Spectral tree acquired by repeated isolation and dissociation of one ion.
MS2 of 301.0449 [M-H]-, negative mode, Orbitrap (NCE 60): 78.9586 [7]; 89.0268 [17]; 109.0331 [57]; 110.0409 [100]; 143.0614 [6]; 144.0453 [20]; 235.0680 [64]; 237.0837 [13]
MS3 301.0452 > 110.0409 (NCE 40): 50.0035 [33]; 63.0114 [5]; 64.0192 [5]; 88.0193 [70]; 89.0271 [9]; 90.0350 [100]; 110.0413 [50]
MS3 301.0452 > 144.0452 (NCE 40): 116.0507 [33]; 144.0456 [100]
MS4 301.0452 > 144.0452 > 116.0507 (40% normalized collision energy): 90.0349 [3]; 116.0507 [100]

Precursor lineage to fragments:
C15H10FN2O2S- -(C9H5NO2S)-> C6H5FN-
Formula: C15H11FN2O2S
Smiles: O=S(=O)(Nc1cccc(F)c1)c1ccc2ncccc2c1
